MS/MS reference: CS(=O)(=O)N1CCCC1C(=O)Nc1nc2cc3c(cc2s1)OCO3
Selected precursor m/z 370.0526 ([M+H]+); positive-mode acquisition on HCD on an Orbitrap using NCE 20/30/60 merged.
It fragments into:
Large (above 30% of base peak): [70.0648 [C4H8N+], 148.0424 [C5H10NO2S+]]
Medium (5-30%): [195.0221 [C8H7N2O2S+], 370.0516 [C14H16N3O5S2+]]
